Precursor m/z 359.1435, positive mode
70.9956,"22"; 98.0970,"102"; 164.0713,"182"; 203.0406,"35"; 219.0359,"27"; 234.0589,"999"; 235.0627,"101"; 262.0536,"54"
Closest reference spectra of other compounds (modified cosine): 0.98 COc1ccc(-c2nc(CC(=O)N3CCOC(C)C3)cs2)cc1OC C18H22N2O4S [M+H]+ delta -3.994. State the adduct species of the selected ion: [M+H]+. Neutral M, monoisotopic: 358.1351. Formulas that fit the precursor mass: C19H22N2O3S (+3.1 ppm), C20H15FN6 (+5.6 ppm), C13H22ClF3N4O2 (-5.9 ppm); 89 CHNOPSFCl formulas within 10 ppm. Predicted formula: C19H22N2O3S. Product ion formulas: 262.0536 C13H12NO3S+; 234.0589 C12H12NO2S+; 98.0970 C6H12N+. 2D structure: C=CCN(C(=O)Cc1csc(-c2ccc(OC)c(OC)c2)n1)C1CC1. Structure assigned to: N-cyclopropyl-2-[2-(3,4-dimethoxyphenyl)-1,3-thiazol-4-yl]-N-(prop-2-en-1-yl)acetamide. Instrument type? Bruker timsTOF Pro 2. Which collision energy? 40 eV. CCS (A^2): 188.5.
